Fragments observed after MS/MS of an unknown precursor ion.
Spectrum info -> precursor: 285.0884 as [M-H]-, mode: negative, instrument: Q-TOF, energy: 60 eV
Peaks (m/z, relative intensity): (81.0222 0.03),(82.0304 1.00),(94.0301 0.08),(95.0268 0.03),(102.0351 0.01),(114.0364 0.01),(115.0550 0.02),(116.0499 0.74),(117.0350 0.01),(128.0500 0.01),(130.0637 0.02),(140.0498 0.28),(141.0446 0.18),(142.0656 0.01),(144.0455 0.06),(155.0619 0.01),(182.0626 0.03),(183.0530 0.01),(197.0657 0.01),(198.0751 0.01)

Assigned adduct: [M-H]-. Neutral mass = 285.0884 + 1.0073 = 286.0957 Da.
Filtering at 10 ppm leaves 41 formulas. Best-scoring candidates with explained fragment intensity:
C15H14N2O4 +1.1 ppm, 100%
C9H15N6O3P +4.7 ppm, 100%
C8H11FN8O3 +6.5 ppm, 100%
Equal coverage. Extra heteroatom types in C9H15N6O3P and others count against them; C15H14N2O4 stands (+1.1 ppm, RDBE 10).
Explaining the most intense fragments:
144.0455 C9H6NO-, loss of C6H7NO3
140.0498 C10H6N-, loss of C5H7NO4
116.0499 C8H6N-, loss of C7H7NO4
94.0301 C5H4NO-, loss of C10H9NO3
82.0304 C4H4NO-, loss of C11H9NO3
81.0222 C4H3NO-, loss of C11H10NO3
Q: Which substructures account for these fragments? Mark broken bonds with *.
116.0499 *c1ccc2c(c1)CN(*)C2
94.0301 *Cc1cc(C)on1
82.0304 *c1cc(C)on1
81.0222 *c1cc(C)on1
Solution: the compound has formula C15H14N2O4 and SMILES Cc1cc(CC(=O)N2Cc3ccc(C(=O)O)cc3C2)no1.
